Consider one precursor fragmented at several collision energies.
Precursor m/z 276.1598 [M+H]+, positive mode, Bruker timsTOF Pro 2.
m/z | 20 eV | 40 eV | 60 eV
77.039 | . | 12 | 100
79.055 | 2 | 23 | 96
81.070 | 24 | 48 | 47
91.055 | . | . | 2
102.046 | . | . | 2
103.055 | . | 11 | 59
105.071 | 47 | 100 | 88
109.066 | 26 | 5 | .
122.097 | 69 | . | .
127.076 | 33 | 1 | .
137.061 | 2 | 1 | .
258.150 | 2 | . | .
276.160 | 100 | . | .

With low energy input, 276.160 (C16H22NO3+) is the prominent product ion; with high energy input, 77.039 (C6H5+) is.
{"formula": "C16H21NO3", "smiles": "O=C(O)C1CCC(C(=O)NCCc2ccccc2)CC1"}
